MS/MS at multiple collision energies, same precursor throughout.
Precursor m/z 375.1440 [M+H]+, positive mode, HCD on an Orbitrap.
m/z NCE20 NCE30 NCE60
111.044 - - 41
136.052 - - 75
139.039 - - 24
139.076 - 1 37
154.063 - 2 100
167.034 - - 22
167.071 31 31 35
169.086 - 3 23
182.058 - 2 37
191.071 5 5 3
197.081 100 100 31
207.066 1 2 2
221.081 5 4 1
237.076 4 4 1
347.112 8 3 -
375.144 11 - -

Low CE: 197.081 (C10H13O4+) most intense. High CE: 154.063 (C8H10O3+) most intense.
What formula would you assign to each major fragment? 197.081 C10H13O4+, 182.058 C9H10O4+, 169.086 C9H13O3+, 167.071 C9H11O3+, 167.034 C8H7O4+, 154.063 C8H10O3+, 139.076 C8H11O2+, 139.039 C7H7O3+
What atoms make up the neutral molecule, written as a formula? C20H22O7
Please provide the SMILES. COc1cc2c(cc1OC)C1Oc3c(cc(OC)c(OC)c3OC)C1CO2
What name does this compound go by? 2,3,8,9,10-pentamethoxy-6a,11a-dihydro-6H-[1]benzofuro[3,2-c]chromene
